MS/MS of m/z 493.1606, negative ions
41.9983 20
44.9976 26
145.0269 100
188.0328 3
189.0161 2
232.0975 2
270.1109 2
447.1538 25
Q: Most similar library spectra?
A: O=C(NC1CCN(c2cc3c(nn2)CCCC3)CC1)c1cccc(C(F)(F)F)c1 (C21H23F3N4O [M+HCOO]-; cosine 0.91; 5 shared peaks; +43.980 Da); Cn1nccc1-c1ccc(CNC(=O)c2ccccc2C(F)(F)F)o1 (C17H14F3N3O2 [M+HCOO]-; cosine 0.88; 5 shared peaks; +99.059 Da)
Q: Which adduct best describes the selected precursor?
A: [M+HCOO]-
Q: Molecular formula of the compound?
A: C23H23F3N2O4
Q: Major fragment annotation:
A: 447.1538 C23H22F3N2O4-, 145.0269 C7H4F3-, 44.9976 CHO2-, 41.9983 CNO-
Q: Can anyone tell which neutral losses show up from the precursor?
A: CH2O2 (formic acid from the adduct) to 447.1538
Q: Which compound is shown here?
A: N-[(2H-1,3-BENZODIOXOL-5-YL)METHYL]-4-METHYL-1-[2-(TRIFLUOROMETHYL)BENZOYL]PIPERIDINE-4-CARBOXAMIDE
Q: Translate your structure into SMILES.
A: C(=O)(c1ccccc1C(F)(F)F)N1CCC(C)(C(=O)NCc2ccc3c(c2)OCO3)CC1
Q: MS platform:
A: Orbitrap ID-X, MSn scans merged into one pseudo-MS2
Q: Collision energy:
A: merged NCE 15/20/40/60
